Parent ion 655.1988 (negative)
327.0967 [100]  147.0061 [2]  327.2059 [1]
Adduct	[2M-H]-
Formula	C15H15F3N2O3
Fragments	327.0967 C15H14F3N2O3-
Smiles	c1(C)noc(C)c1CCCNC(=O)c1cc(F)c(F)c(O)c1F
Name	N-[3-(3,5-dimethyl-1,2-oxazol-4-yl)propyl]-2,4,5-trifluoro-3-hydroxybenzamide
Instrument	Bruker timsTOF Pro 2
Collision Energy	40 eV
Ccs	235.8
